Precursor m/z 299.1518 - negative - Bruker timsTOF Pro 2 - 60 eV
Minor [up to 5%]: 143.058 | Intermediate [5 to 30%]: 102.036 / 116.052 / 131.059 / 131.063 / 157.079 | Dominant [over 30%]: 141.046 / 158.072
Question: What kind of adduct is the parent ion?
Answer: [M-H]-
Question: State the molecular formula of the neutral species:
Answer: C16H20N4O2
Question: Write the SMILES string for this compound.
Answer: Cc1cccc2c(NC3CCCN(CCO)C3=O)ncnc12
